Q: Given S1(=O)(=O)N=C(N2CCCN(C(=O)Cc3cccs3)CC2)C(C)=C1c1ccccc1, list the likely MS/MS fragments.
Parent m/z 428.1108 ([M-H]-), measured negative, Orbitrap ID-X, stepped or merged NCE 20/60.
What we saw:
98.072 <5>
110.957 <5>
112.953 <6>
112.985 <100>
128.050 <9>
220.043 <7> [C11H10NO2S-]
238.068 <10>
240.149 <24> [C15H18N3-]
247.054 <6> [C12H11N2O2S-]
304.111 <24> [C15H18N3O2S-]
337.137 <5> [C20H21N2OS-]
364.147 <43> [C21H22N3OS-]
